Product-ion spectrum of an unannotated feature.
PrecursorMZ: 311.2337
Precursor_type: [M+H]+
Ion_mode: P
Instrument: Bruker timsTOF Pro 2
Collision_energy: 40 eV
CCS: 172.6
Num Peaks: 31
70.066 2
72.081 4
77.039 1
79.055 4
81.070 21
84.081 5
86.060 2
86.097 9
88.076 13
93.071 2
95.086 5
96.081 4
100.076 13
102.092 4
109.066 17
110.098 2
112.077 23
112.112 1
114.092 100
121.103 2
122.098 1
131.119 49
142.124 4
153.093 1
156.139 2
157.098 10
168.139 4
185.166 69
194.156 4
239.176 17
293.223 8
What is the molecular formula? C17H30N2O3
Can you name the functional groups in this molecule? amide; alcohol; tertiary amine; morpholine
Structure, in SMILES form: CN1CCOC(CN(CC2CC2)C(=O)CC2(O)CCCC2)C1
